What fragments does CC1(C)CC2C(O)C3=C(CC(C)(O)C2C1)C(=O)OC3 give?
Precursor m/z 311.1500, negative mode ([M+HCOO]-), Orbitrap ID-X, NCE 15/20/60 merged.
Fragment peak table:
# MZ	Relative
44.9978	100
221.1538	5
265.1432	27
311.1484	12
